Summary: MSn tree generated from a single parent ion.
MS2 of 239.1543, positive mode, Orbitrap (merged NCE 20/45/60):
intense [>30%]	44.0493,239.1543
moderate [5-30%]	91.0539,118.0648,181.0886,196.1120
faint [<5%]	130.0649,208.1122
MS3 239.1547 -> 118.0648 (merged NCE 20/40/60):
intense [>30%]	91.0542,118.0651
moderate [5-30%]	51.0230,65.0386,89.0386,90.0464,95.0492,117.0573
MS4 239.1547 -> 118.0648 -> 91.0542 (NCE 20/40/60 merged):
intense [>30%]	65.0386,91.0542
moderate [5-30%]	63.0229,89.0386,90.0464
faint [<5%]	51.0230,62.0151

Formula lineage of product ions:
C16H19N2+ -(C8H11N)-> C8H8N+ -(CHN)-> C7H7+
1. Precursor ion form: [M+H]+
2. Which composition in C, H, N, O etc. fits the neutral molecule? C16H18N2
3. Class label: Tetrahydroisoquinolines / 4-phenyltetrahydroisoquinolines
4. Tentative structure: CN1Cc2c(N)cccc2C(c2ccccc2)C1
5. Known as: Nomifensine
